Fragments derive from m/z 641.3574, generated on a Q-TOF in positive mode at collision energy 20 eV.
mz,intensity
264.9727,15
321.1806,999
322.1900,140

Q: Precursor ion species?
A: [2M+H]+
Q: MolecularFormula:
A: C17H24N2O4
